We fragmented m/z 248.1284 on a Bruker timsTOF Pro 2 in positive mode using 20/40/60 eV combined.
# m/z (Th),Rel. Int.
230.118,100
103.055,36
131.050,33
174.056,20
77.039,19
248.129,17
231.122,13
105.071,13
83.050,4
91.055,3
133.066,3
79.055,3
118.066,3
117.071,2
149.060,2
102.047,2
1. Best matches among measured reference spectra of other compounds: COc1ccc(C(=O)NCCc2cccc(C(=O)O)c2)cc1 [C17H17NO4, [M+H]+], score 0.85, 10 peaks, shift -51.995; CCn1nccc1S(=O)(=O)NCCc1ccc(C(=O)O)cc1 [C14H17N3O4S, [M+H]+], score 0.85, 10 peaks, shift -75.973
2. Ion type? [M+H]+
3. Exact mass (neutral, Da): 247.1208
4. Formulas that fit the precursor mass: C14H17NO3 (+1.1 ppm), C7H17N7OS (-1.6 ppm), C11H18FNO4 (-3.5 ppm); 9 CHNOPSFCl formulas within 10 ppm
5. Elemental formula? C14H17NO3
6. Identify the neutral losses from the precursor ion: H2O (water) to 230.118
7. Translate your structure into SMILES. CC1CC1C(=O)NCCc1cccc(C(=O)O)c1
8. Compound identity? 3-{2-[(2-methylcyclopropyl)formamido]ethyl}benzoic acid
